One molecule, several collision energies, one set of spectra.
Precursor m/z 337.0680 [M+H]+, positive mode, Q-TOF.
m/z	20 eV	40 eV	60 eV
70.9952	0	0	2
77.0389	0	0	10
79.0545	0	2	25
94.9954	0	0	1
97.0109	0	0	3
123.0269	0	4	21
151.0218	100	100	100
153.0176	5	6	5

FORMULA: C15H16N2O3S2
SMILES: CS(=O)(=O)Nc1ccccc1NC(=O)c1cc2c(s1)CCC2
